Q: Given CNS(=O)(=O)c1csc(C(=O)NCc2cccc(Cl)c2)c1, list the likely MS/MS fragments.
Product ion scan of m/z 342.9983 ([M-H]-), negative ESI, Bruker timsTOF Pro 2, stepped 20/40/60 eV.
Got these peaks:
strong, 30-100%: [175.9849 [C5H6NO2S2-] 342.9989 [C13H12ClN2O3S2-]]
medium, 5-30%: [91.9814 [CH2NO2S-] 264.0135 [C12H10NO2S2-]]
weak, 0-5%: [64.9704 [HO2S-] 223.9942 250.0095 [C12H9ClNOS-] 279.0360]
